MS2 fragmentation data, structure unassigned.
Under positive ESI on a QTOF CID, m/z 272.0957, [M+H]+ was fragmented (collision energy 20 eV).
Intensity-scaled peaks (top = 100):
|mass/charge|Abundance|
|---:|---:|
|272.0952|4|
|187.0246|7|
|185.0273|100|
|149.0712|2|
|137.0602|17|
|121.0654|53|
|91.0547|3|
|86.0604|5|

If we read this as [M+H]+, the neutral should be 272.0957 - 1.0073 = 271.0884 Da.
formula_candidates=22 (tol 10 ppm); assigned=C12H17NO4S; error=+2.2 ppm; rdbe=5
Identify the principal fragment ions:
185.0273 C8H9O3S+, loss of morpholine (C4H9NO)
121.0654 C8H9O+, loss of C4H9NO3S
86.0604 C4H8NO+, loss of C8H10O3S
Fragment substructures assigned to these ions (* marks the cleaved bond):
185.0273 *S(=O)(=O)c1ccc(OC)cc1C
121.0654 *c1ccc(OC)cc1C
86.0604 *N1CCOCC1
Formula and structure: C12H17NO4S; COc1ccc(S(=O)(=O)N2CCOCC2)c(C)c1
